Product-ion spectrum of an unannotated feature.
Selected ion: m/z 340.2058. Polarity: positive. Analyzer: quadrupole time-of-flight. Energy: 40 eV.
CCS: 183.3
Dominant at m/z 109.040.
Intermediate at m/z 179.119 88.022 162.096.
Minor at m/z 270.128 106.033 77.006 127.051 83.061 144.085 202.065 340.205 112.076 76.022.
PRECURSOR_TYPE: [M+H]+
Assign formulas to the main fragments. 270.128 C12H20N3O2S+; 179.119 C10H15N2O+; 162.096 C7H16NOS+; 109.040 C5H5N2O+; 106.033 C3H8NOS+; 88.022 C3H6NS+
Which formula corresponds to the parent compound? C17H29N3O2S
Ring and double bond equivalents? 5
List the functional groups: amide, pyrazole
Best-matching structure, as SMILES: C1CC(C)(C)S(=O)CCN1C(=O)c1cnn(C(CC)CC)c1C
